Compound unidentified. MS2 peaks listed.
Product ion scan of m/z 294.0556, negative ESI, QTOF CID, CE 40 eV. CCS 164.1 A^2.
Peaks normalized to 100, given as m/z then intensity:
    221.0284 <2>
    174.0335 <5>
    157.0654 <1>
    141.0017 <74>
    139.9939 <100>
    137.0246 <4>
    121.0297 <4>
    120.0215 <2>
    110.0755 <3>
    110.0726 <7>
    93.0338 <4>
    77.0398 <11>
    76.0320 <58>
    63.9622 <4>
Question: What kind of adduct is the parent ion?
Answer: [M-H]-
Question: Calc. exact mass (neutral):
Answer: 295.0627
Question: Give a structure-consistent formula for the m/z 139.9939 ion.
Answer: C4H2N3OS-
Question: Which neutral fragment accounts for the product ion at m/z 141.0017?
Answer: C6H7N3O2
Question: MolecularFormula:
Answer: C12H13N3O4S
Question: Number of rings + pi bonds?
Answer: 8
Question: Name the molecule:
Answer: 4-[(1-ethyl-1H-pyrazol-4-yl)sulfamoyl]benzoic acid
Question: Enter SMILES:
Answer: C(=O)(O)c1ccc(S(=O)(=O)Nc2cnn(CC)c2)cc1
